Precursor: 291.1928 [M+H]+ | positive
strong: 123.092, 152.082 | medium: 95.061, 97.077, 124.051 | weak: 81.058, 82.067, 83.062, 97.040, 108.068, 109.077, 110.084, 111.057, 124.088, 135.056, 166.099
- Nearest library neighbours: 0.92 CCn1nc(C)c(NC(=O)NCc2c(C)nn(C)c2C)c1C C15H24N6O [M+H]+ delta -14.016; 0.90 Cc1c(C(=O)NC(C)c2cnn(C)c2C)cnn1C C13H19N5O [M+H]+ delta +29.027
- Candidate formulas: C14H22N6O (0.0 ppm), C11H23FN6O2 (-3.9 ppm), C9H22F4N6 (+4.5 ppm), C13H26N2O5 (+4.7 ppm), C16H31ClS (+7.0 ppm); 13 CHNOPSFCl formulas within 10 ppm
- Which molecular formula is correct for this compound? C14H22N6O
- Functional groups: urea, pyrazole
- Structure, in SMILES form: CCc1nn(C)cc1NC(=O)NC(C)c1cnn(C)c1C
- MS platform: Bruker timsTOF Pro 2
- CE: 40 eV
- Collision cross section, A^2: 173.8
